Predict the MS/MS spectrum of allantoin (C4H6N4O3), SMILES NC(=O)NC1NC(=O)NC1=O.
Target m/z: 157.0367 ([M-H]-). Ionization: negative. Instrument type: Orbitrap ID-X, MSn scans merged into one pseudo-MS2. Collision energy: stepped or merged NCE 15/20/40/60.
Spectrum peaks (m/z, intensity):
41.998  1.000 = CNO-; 59.025  0.063 = CH3N2O-; 71.025  0.126 = C2H3N2O-; 89.024  0.028; 97.004  0.536 = C3HN2O2-; 114.031  0.582 = C3H4N3O2-; 140.010  0.068 = C4H2N3O3-; 157.037  0.206 = C4H5N4O3-
